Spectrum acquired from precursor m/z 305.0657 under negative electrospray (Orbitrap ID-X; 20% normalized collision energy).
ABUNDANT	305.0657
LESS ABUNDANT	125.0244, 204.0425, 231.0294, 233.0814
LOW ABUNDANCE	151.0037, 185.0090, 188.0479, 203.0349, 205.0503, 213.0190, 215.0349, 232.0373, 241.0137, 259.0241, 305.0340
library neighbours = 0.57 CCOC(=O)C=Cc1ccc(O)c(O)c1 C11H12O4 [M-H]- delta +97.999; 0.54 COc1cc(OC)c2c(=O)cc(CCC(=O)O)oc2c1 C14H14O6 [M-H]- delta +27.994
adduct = [M-H]-
neutral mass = 306.0740
formula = C15H14O7
precursor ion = C15H13O7-
rdbe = 9
smiles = C(=O)(Cc1ccc(C(=O)OCC)o1)c1ccc(O)c(O)c1O
